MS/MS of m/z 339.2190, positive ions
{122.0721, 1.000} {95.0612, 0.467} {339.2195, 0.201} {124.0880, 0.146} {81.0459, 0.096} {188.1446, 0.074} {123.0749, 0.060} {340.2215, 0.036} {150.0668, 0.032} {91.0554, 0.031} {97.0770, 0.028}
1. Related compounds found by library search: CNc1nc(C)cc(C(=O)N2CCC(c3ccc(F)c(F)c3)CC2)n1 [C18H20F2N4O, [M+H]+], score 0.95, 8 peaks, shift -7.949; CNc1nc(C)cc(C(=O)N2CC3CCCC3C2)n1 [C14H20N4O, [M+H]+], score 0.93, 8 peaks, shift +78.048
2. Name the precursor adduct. [M+H]+
3. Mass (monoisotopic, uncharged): 338.2107
4. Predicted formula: C20H26N4O
5. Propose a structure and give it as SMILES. CNc1nc(C)cc(C(=O)N2CCC(CCc3ccccc3)CC2)n1
6. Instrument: Bruker timsTOF Pro 2
7. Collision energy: 40 eV
8. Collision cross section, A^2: 194.7
